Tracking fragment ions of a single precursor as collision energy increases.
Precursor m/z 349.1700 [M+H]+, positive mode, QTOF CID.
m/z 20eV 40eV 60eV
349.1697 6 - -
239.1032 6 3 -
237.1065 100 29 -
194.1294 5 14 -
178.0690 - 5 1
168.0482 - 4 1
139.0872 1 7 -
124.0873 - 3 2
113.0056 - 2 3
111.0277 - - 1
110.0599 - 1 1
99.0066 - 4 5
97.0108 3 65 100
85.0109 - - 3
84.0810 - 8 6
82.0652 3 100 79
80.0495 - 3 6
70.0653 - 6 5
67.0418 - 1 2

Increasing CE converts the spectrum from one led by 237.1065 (C12H17N2OS+) to one led by 97.0108 (C5H5S+).
1. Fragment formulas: 237.1065 C12H17N2OS+, 194.1294 C10H16N3O+, 97.0108 C5H5S+, 82.0652 C5H8N+
2. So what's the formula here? C17H24N4O2S
3. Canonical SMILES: CC(C)c1nc(C2CCCN2CC(=O)N(C)Cc2ccsc2)no1
